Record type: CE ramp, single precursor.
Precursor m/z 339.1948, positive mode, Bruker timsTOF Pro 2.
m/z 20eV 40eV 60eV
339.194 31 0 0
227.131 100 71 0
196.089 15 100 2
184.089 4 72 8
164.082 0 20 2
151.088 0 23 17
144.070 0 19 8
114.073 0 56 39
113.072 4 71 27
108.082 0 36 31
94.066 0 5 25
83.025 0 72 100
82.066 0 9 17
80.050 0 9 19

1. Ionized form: [M+H]+
2. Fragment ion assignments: 227.131 C10H16FN4O+; 196.089 C9H11FN3O+; 184.089 C8H11FN3O+; 114.073 C6H9FN+; 113.072 C5H9N2O+; 82.066 C5H8N+
3. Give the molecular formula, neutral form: C15H23FN6O2
4. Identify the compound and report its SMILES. CCCc1nc(CN(C)CC2CC(F)CN2c2nnc(C)o2)no1
